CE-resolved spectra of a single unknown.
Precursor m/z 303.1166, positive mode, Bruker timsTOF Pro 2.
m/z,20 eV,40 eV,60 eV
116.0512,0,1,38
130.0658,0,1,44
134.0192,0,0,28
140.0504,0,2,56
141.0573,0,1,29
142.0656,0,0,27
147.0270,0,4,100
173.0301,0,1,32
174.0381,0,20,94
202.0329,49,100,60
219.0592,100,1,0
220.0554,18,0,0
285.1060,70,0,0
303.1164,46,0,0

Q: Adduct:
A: [M+H]+
Q: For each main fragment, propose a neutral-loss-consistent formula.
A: 285.1060 C16H17N2OS+; 219.0592 C11H11N2OS+; 202.0329 C11H8NOS+; 174.0381 C10H8NS+; 173.0301 C10H7NS+
Q: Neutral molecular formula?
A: C16H18N2O2S
Q: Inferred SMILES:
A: Cc1ccccc1-c1nc(C(=O)NC2CCC(O)C2)cs1
